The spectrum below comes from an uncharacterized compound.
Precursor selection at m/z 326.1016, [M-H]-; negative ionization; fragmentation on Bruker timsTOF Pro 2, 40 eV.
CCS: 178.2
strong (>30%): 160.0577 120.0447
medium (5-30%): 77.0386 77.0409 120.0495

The [M-H]- assignment implies a neutral mass of 326.1016 + 1.0073 = 327.1089 Da.
Formula: C16H16F3NO3, +2.0 ppm, RDBE 8 (one of 54 candidates at 10 ppm).
So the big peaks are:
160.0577 C7H8F2NO-, loss of C9H7FO2
120.0447 C7H6NO-, loss of C9H9F3O2
77.0386 C6H5-, loss of C10H10F3NO3
We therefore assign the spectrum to O=C(NCC(C(=O)O)c1ccc(F)cc1)C1CC2(C1)CC2(F)F, a compound of formula C16H16F3NO3.
